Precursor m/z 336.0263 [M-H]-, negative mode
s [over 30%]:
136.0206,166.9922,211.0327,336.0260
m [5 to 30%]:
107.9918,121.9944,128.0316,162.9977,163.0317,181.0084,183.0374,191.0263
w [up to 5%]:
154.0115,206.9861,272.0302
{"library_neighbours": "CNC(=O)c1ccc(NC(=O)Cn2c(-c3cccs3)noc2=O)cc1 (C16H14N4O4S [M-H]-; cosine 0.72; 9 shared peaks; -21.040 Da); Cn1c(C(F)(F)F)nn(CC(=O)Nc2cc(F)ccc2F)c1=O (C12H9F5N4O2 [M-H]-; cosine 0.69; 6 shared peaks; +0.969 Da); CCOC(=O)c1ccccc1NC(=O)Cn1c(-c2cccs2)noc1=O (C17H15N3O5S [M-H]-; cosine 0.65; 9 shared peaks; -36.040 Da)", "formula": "C14H9F2N3O3S", "fragments": "166.9922 C6H3N2O2S-; 162.9977 C7H3N2OS-; 136.0206 C7H3FNO-; 128.0316 C6H4F2N-; 121.9944 C5H2N2S-", "groups": "amide; benzene ring; thiophene; aryl fluoride", "smiles": "O=C(Cn1c(-c2cccs2)noc1=O)Nc1ccc(F)cc1F", "instrument": "Bruker timsTOF Pro 2", "collision_energy": "20 eV", "ccs": "168.4"}
